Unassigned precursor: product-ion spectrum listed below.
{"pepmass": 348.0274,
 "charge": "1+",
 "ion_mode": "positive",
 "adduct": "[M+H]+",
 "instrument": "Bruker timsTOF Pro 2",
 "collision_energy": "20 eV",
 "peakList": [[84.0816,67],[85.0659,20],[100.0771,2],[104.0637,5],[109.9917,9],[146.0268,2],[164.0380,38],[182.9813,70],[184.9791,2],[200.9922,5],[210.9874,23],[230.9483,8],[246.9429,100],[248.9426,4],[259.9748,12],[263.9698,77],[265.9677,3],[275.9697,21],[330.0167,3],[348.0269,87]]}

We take [M+H]+, so the intact neutral weighs 348.0274 - 1.0073 = 347.0201 Da.
Allowing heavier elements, C13H18BrNO3S fits at +3.0 ppm (RDBE 5).
How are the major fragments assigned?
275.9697 C9H11BrNO2S+, loss of C4H8O
263.9698 C8H11BrNO2S+, loss of C5H8O
259.9748 C9H11BrNOS+, loss of C4H8O2
246.9429 C8H8BrO2S+, loss of C5H11NO
230.9483 C8H8BrOS+, loss of C5H11NO2
182.9813 C8H8Br+, loss of C5H11NO3S
164.0380 C5H10NO3S+, loss of C8H9Br
85.0659 C5H9O+, loss of C8H10BrNO2S
84.0816 C5H10N+, loss of C8H9BrO3S
Fragments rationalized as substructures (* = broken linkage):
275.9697 *CNS(=O)(=O)c1cc(C)c(Br)cc1C
263.9698 *NS(=O)(=O)c1cc(C)c(Br)cc1C
246.9429 *S(=O)(=O)c1cc(C)c(Br)cc1C
182.9813 *c1cc(C)c(Br)cc1C
These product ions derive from Cc1cc(S(=O)(=O)NCC2CCCO2)c(C)cc1Br, molecular formula C13H18BrNO3S.
